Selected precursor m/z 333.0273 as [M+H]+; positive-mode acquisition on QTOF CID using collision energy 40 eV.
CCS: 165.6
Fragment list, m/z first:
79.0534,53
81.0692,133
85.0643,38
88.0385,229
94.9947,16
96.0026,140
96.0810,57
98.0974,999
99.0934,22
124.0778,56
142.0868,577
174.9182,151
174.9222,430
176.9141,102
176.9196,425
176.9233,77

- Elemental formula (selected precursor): C12H18BrN2O2S+
- Annotated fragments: 174.9222 C5H4BrS+, 142.0868 C7H12NO2+, 98.0974 C6H12N+, 96.0810 C6H10N+, 96.0026 C5H4S+, 85.0643 C5H9O+, 81.0692 C6H9+, 79.0534 C6H7+
- Neutral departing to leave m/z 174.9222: C7H14N2O2
- Formula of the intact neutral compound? C12H17BrN2O2S
- Propose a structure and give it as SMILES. O=C(NCc1ccc(Br)s1)N1CCCC(O)CC1
